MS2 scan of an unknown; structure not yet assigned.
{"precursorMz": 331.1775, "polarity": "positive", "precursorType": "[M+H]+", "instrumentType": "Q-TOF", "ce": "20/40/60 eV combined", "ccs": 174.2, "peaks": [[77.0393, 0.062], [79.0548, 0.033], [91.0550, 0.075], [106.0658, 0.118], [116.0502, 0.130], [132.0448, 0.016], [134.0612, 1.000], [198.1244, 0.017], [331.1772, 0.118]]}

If [M+H]+ is correct, the neutral compound is 331.1775 - 1.0073 = 330.1702 Da.
formula_candidates=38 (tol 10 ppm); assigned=C17H22N4O3; error=+3.1 ppm; rdbe=9
Breaking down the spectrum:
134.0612 C8H8NO+, loss of C9H15N3O2
116.0502 C8H6N+, loss of C9H17N3O3
106.0658 C7H8N+, loss of C10H15N3O3
91.0550 C7H7+, loss of C10H16N4O3
79.0548 C6H7+, loss of C11H16N4O3
77.0393 C6H5+, loss of C11H18N4O3; phenyl
Candidate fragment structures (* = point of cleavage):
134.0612 *C(=O)c1ccccc1NC
106.0658 *c1ccccc1NC
79.0548 *c1ccccc1*
77.0393 *c1ccccc1*
Formula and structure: C17H22N4O3; CNc1ccccc1C(=O)N1CCOC(c2nnc(C(C)C)o2)C1
